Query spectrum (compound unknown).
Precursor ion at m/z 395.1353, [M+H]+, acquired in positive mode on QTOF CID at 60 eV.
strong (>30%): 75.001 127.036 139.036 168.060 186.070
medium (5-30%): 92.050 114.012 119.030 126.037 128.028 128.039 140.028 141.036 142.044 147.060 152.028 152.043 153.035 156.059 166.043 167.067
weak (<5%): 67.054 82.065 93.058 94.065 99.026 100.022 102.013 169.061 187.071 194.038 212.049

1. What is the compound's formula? C18H20F2N4O2S
2. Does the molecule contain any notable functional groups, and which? urea; benzene ring; aryl fluoride
3. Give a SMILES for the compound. O=C(Nc1nnc(C2CCOCC2)s1)NC1(c2ccc(F)cc2F)CCC1
